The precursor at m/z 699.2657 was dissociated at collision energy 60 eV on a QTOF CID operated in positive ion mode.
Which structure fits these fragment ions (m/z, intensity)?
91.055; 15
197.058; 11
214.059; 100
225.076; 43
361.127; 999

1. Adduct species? [2M+Na]+
2. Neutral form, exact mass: 338.1379
3. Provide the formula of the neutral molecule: C18H18N4O3
4. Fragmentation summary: 361.127 C18H18N4NaO3+
5. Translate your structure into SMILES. C(=O)(NCC(=O)OCc1ccccc1)c1cnn2c(C)cc(C)nc12
